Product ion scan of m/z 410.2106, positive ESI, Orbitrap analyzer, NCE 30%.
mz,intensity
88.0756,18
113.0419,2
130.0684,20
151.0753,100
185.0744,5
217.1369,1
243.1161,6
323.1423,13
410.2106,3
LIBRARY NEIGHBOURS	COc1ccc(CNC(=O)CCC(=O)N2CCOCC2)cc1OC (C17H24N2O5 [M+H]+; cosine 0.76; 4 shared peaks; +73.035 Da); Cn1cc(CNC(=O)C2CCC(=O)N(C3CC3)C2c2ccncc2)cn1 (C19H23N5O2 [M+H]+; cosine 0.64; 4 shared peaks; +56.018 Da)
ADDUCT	[M+H]+
CANDIDATE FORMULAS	C20H31N3O4S (-0.5 ppm), C21H32FN3S2 (+2.8 ppm), C13H28F5N7S (-3.4 ppm), C16H24F5N7 (+4.9 ppm); 47 CHNOPSFCl formulas within 5 ppm
FORMULA	C20H31N3O4S
FRAGMENTS	151.0753 C9H11O2+; 130.0684 C6H12NS+; 88.0756 C4H10NO+
SMILES	COc1ccc(CNC(=O)NCC2(N3CCOCC3)CCSCC2)cc1OC
